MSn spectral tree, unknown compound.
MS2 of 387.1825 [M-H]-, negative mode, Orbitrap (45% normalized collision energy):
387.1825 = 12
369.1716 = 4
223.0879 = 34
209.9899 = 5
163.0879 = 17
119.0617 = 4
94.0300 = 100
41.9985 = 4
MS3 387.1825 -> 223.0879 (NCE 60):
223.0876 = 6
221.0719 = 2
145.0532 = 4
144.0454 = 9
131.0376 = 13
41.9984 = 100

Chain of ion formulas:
C23H23N4O2- -(C9H12N2O)-> C14H11N2O-
FORMULA	C23H24N4O2
SMILES	Cc1ccc(Cc2ccccn2)cc1NC(=O)c1cncc(N2CCOCC2)c1
